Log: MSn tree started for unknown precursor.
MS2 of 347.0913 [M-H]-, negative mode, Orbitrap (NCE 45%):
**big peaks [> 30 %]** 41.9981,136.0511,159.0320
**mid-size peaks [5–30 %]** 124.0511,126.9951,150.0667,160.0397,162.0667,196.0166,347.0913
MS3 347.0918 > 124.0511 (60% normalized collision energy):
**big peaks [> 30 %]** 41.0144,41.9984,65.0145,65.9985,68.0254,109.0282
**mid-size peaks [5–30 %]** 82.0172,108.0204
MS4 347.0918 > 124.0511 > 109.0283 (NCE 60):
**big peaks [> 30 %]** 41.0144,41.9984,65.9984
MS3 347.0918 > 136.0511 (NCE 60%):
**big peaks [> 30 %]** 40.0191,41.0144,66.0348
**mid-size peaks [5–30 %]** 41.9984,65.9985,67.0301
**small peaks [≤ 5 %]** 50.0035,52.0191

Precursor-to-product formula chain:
C16H16ClN4O3- -(C11H10ClNO2)-> C5H6N3O- -(CH3)-> C4H3N3O-
C16H16ClN4O3- -(C10H10ClNO2)-> C6H6N3O-
FORMULA	C16H17ClN4O3
SMILES	COc1cc(N2CCN(C(=O)c3cc(O)ccc3Cl)CC2)ncn1
